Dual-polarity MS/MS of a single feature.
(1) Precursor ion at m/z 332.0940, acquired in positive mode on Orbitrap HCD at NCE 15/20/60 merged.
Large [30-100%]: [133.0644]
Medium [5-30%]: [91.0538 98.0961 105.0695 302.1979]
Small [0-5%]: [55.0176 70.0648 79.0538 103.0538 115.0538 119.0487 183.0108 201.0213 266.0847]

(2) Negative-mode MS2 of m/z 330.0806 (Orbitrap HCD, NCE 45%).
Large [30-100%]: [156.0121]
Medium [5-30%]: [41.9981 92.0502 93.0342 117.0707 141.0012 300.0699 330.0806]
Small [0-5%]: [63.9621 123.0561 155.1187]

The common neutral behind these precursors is 331.0867 from 332.0940 as [M+H]+; 331.0879 from 330.0806 as [M-H]-.
{"formula": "C17H17NO4S", "fragments": "from the [M-H]- precursor, 300.0699 C16H14NO3S-, 156.0121 C6H6NO2S-, 141.0012 C6H5O2S-, 117.0707 C9H9-, 41.9981 CNO-", "smiles": "O=C(CC1OCCc2ccccc21)NS(=O)(=O)c1ccccc1"}
